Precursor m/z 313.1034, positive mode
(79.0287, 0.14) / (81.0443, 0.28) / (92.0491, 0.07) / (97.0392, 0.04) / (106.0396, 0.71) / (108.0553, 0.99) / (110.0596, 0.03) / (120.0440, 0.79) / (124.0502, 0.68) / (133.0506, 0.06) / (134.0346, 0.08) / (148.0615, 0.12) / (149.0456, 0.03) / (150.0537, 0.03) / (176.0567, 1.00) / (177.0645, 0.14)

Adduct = [M+H]+
Neutral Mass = 312.0971
Candidate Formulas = C10H17FN2O8 (-2.5 ppm), C14H12N6O3 (-3.1 ppm), C11H21O8P (-4.1 ppm), C12H11F3N6O (+4.7 ppm); 29 CHNOPSFCl formulas within 5 ppm
Formula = C14H12N6O3
Fragments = 177.0645 C7H7N5O+; 176.0567 C7H6N5O+; 148.0615 C6H6N5+; 120.0440 C7H6NO+; 92.0491 C6H6N+
Class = Organoheterocyclic compounds > Pteridines and derivatives
Smiles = Nc1nc(=O)c2nc(CNc3ccc(C(=O)O)cc3)cnc2[nH]1
Name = 4-[(2-amino-4-hydroxypteridin-6-yl)methylamino]benzoic acid
Instrument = Orbitrap ID-X
Collision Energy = NCE 60
